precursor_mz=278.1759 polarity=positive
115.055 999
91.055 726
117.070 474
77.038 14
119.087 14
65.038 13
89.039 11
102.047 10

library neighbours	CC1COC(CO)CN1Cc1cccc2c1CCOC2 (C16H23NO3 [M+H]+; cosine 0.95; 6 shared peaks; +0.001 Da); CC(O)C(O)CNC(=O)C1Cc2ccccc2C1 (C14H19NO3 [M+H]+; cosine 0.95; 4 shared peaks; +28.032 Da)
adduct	[M+H]+
neutral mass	277.1678
formula	C16H23NO3
fragments	117.070 C9H9+, 115.055 C9H7+, 91.055 C7H7+
smiles	COC1CC(CO)N(Cc2cccc3c2CCOC3)C1
instrument	Bruker timsTOF Pro 2
collision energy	60 eV
ccs	163.8
